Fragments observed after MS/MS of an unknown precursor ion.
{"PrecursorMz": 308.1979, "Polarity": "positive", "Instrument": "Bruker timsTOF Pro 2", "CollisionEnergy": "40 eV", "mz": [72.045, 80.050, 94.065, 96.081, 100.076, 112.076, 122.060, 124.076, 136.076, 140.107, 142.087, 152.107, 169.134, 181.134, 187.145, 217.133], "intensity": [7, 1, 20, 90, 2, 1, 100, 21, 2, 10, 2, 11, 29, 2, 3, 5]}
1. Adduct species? [M+H]+
2. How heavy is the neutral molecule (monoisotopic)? 307.1896
3. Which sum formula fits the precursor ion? C16H26N3O3+
4. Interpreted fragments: 169.134 C9H17N2O+; 124.076 C7H10NO+; 122.060 C7H8NO+; 96.081 C6H10N+; 94.065 C6H8N+
5. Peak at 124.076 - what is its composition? C7H10NO+
6. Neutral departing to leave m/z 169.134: C7H9NO2
7. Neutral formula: C16H25N3O3
8. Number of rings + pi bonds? 6
9. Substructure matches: amide, phenol, alcohol, tertiary amine, pyridine, piperidine
10. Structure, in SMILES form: Cc1ccc(O)c(CN2CCCC(O)(CC(=O)N(C)C)C2)n1
